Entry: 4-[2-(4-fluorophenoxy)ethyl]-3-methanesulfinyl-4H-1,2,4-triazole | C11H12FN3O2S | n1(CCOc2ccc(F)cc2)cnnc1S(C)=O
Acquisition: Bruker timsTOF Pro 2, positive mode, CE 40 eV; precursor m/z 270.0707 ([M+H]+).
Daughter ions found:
Mz:83.048 intensity:0.13
Mz:86.035 intensity:0.09
Mz:91.055 intensity:0.51 ann:C7H7+
Mz:95.029 intensity:0.51 ann:C6H4F+
Mz:101.039 intensity:0.08 ann:C8H5+
Mz:103.054 intensity:0.08 ann:C8H7+
Mz:109.045 intensity:1.00 ann:C7H6F+
Mz:111.024 intensity:0.12 ann:C6H4FO+
Mz:111.061 intensity:0.56 ann:C7H8F+
Mz:116.999 intensity:0.19
Mz:119.049 intensity:0.21 ann:C8H7O+
Mz:138.048 intensity:0.15
Mz:139.056 intensity:0.45 ann:C8H8FO+
Mz:144.023 intensity:0.08 ann:C4H6N3OS+
Mz:154.996 intensity:0.09
Mz:255.047 intensity:0.10 ann:C10H10FN3O2S+
